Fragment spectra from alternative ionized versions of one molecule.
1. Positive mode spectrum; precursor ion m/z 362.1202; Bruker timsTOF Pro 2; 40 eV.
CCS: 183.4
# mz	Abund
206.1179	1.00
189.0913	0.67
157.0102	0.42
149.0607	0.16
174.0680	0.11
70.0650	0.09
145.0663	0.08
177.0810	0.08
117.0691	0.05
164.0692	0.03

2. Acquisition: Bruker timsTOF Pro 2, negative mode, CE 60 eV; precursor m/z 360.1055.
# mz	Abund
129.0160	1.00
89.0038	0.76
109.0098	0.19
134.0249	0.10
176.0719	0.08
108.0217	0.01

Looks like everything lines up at 361.1129 from 362.1202 as [M+H]+; 361.1128 from 360.1055 as [M-H]- neutral.
{"formula": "C19H17F2NO4", "fragments": "from the [M-H]- precursor, 176.0719 C10H10NO2-; 134.0249 C7H4NO2-; 129.0160 C6H3F2O-; 109.0098 C6H2FO-; 89.0038 C6HO-", "smiles": "Fc1cc(O)c(C(=O)NC(c2ccc3c(c2)OCCO3)C2CC2)c(F)c1", "name": "N-[cyclopropyl(2,3-dihydro-1,4-benzodioxin-6-yl)methyl]-2,4-difluoro-6-hydroxybenzamide"}
